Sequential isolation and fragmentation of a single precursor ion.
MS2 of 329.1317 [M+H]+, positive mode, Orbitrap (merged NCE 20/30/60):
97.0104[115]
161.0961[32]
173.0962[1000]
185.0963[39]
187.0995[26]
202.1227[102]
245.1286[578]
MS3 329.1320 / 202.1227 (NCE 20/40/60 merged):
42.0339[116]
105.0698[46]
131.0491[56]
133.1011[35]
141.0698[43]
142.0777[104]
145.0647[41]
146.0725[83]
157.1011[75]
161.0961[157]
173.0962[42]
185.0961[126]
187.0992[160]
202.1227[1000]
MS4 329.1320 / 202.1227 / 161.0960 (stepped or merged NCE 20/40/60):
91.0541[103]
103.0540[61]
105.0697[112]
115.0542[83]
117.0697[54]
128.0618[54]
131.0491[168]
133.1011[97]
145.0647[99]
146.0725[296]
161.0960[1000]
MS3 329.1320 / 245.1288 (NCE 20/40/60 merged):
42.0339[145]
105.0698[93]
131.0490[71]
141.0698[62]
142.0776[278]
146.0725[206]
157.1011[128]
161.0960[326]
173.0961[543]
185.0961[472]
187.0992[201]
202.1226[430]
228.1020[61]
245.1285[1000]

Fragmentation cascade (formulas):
C18H21N2O2S+, minus C5H5NOS gives C13H16NO+, minus C2H3N gives C11H13O+
C18H21N2O2S+, minus C4H4S gives C14H17N2O2+
Which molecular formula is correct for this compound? C18H20N2O2S. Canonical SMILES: Cc1cc2c(cc1C)C1CC(C)(O2)N(Cc2cccs2)C(=O)N1.
